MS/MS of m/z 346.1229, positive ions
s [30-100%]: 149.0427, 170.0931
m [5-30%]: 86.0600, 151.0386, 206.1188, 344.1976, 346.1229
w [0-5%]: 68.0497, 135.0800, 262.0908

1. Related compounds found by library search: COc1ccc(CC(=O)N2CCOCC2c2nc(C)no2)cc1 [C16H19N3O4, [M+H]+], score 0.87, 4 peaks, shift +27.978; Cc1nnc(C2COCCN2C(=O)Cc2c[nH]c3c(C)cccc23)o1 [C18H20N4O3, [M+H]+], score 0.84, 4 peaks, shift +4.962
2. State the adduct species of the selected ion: [M+H]+
3. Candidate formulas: C17H19N3O3S (+2.6 ppm), C12H25FNO5PS (-5.5 ppm), C13H25ClFNO4S (-6.0 ppm); 73 CHNOPSFCl formulas within 10 ppm
4. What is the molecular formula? C17H19N3O3S
5. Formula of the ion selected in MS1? C17H20N3O3S+
6. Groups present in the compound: amide, alcohol, thioether, benzene ring, pyrrolidine
7. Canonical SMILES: Cc1noc(C2CC(O)CN2C(=O)C2SCCc3ccccc32)n1
8. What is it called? (3S,5R)-1-(3,4-dihydro-1H-2-benzothiopyran-1-carbonyl)-5-(3-methyl-1,2,4-oxadiazol-5-yl)pyrrolidin-3-ol
9. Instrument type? Bruker timsTOF Pro 2
10. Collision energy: 20 eV
11. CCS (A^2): 174.5
